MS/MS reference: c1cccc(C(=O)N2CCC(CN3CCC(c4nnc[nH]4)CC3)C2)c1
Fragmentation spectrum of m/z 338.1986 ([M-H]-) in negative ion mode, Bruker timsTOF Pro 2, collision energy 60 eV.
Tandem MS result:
strong [> 30 %]: 94.0413 [C4H4N3-] | medium [5–30 %]: 151.0991 [C7H11N4-] / 149.0839 [C7H9N4-] / 134.0607 [C8H8NO-] / 133.0510 / 120.0567 [C6H6N3-] / 108.0572 [C5H6N3-] / 107.0487 [C7H7O-] | weak [≤ 5 %]: 338.2011 [C19H24N5O-] / 163.0995 [C8H11N4-] / 121.0511 [C5H5N4-]
Ion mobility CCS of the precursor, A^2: 198.1
